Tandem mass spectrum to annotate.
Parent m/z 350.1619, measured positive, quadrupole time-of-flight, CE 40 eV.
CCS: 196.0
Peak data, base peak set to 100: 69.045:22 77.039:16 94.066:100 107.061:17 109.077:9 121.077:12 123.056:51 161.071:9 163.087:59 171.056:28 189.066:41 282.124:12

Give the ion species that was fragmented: [M+H]+
Neutral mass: 349.1539
Ion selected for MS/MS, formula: C19H20N5O2+
Annotated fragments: 189.066 C10H9N2O2+; 171.056 C10H7N2O+; 163.087 C9H11N2O+; 123.056 C6H7N2O+; 107.061 C6H7N2+; 94.066 C6H8N+; 77.039 C6H5+; 69.045 C3H5N2+
Annotate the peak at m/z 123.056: C6H7N2O+
Neutral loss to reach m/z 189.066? C9H11N3
What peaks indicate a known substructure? 77.039 = phenyl
Deduce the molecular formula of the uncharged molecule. C19H19N5O2
Double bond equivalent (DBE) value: 13
What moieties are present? amide; urea; benzene ring; pyrazole
Output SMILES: O=C(CCn1cccn1)Nc1ccc(NC(=O)Nc2ccccc2)cc1
